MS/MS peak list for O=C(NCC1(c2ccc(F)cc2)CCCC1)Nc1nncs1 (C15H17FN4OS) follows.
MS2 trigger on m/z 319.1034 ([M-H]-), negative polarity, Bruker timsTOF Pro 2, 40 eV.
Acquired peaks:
**dominant [30-100%]** 99.9982
**intermediate [5-30%]** 66.0109, 260.1209
**minor [0-5%]** 72.9869
CCS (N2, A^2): 177.6
